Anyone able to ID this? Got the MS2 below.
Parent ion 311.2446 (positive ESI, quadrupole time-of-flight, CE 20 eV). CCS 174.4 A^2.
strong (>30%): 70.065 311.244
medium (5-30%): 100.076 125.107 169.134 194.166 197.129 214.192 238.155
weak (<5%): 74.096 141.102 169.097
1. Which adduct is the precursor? [M+H]+
2. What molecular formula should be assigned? C16H30N4O2
3. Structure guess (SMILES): CCN(CC)C(=O)N1CCCC(CNC(=O)C2CCCN2)C1
